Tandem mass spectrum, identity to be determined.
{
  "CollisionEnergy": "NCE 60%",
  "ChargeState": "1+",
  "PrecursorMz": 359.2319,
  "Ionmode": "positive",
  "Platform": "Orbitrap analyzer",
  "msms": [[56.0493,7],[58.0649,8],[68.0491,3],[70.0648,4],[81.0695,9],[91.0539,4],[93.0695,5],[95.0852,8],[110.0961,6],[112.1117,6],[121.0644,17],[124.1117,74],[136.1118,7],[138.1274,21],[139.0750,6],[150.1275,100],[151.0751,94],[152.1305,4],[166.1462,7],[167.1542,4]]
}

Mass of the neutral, [M+H]+ basis: 359.2319 - 1.0073 = 358.2246 Da
For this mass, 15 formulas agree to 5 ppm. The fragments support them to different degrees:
C15H31N6O2P 0.0 ppm, 100%
C14H27FN8O2 +1.5 ppm, 100%
C21H30N2O3 -2.8 ppm, 100%
Result: C21H30N2O3 (-2.8 ppm, RDBE 8). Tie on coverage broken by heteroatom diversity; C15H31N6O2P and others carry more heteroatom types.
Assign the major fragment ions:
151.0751 C9H11O2+, loss of C12H20N2O
150.1275 C10H16N+, loss of C11H15NO3
138.1274 C9H16N+, loss of C12H15NO3
124.1117 C8H14N+, loss of C13H17NO3
121.0644 C8H9O+, loss of C13H22N2O2; methoxybenzyl
95.0852 C7H11+, loss of C14H20N2O3
81.0695 C6H9+, loss of C15H22N2O3
Fragment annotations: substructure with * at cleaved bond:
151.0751 *Cc1ccc(OC)cc1OC
150.1275 *CC(C*)N1CC2CCCC2C1
124.1117 *C(*)N1CC2CCCC2C1
95.0852 *CC1CCCC1C*
Annotation: COc1ccc(CCC(=O)N2CC(N3CC4CCCC4C3)C2)c(OC)c1, C21H30N2O3
Why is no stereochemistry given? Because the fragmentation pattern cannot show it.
